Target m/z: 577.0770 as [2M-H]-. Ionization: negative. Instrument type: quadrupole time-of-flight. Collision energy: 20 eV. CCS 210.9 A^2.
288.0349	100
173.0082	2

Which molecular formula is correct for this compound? C11H12FNO5S
Q: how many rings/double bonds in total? 6
Deduced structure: Cc1cccc(F)c1S(=O)(=O)N1CC(O)(C(=O)O)C1
